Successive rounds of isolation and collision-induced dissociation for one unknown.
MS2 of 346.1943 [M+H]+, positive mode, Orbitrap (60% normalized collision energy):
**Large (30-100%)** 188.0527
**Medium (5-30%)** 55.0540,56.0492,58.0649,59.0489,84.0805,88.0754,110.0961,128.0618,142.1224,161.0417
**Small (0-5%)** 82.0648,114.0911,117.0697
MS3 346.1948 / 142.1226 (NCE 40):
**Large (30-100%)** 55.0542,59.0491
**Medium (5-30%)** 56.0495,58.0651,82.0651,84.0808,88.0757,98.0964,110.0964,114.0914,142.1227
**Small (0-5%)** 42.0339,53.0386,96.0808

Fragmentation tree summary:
C19H28N3OS+, minus C11H12N2S gives C8H16NO+
Formula:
C19H27N3OS
Structure, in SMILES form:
COCCN1CCC(NCc2ccc(-c3scnc3C)cc2)CC1
Annotated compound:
1-(2-methoxyethyl)-N-{[4-(4-methyl-1,3-thiazol-5-yl)phenyl]methyl}piperidin-4-amine
